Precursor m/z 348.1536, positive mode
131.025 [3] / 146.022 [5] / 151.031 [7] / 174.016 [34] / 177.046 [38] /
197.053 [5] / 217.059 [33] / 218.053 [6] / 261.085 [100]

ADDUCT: [M+H]+
FORMULA: C15H20F3N3O3
SMILES: O=C(c1cccnc1C(F)(F)F)N(CCO)CCN1CCOCC1
INSTRUMENT: Bruker timsTOF Pro 2
COLLISION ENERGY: 40 eV
CCS: 170.4
